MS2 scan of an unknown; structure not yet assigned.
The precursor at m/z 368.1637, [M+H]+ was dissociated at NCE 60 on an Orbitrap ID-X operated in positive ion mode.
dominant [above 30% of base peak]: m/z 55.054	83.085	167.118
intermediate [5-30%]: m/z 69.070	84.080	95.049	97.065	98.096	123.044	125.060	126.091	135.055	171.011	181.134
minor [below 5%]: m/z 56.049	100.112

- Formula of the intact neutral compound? C17H25N3O4S
- Can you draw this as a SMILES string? COc1ccc(S(=O)(=O)N2CC(NC(=O)N3CCC(C)CC3)C2)cc1
